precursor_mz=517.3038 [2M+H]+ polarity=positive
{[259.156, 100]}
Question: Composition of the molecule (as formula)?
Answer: C14H18N4O
Question: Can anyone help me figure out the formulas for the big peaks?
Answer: 259.156 C14H19N4O+
Question: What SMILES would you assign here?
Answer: n1cccn2ncc(C(=O)NC3CCCCC3C)c12
Question: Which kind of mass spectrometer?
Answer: Bruker timsTOF Pro 2
Question: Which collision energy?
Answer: 20 eV
Question: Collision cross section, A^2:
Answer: 235.3
